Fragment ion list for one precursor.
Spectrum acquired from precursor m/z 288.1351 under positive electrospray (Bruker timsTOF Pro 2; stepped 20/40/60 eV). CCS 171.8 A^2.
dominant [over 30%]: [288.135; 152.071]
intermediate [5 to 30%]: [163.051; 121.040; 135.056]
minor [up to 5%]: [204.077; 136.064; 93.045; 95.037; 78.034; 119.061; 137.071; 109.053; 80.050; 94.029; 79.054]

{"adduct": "[M+H]+", "precursor_ion": "C15H18N3O3+", "fragments": "163.051 C8H7N2O2+, 152.071 C8H10NO2+, 121.040 C6H5N2O+", "formula": "C15H17N3O3", "rdbe": "9", "groups": "amide; pyridine", "smiles": "CC(C)(C)c1cc(C(=O)N2CCOc3ncccc32)no1"}
